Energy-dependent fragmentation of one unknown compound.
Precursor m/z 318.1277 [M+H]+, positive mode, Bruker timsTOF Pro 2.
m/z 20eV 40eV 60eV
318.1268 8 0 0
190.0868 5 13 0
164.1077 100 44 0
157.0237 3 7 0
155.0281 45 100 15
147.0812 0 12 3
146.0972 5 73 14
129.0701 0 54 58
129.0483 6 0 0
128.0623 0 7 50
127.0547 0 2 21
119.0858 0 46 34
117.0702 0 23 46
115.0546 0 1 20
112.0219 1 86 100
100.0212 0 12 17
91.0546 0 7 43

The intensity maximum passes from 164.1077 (C10H14NO+) at low energy to 112.0219 (C5H6NS+) at high energy.
1. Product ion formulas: 190.0868 C11H12NO2+; 164.1077 C10H14NO+; 155.0281 C6H7N2OS+; 147.0812 C10H11O+; 146.0972 C10H12N+; 129.0701 C10H9+; 128.0623 C10H8+; 127.0547 C10H7+
2. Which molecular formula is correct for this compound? C16H19N3O2S
3. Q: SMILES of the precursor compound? O=C(NCCc1nccs1)N1CCc2ccccc2C1CO
